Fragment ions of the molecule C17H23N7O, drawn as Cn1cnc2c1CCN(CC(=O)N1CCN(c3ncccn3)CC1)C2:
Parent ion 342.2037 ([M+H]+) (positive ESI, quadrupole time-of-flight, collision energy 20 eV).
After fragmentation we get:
strong (>30%): 109.0764 [C6H9N2+] 234.1353 [C11H16N5O+] 342.2045 [C17H24N7O+]
medium (5-30%): 121.0765 [C7H9N2+] 150.1029 [C8H12N3+] 340.1881
weak (<5%): 139.0866 [C7H11N2O+] 163.0981 [C8H11N4+] 216.1245 [C11H14N5+]
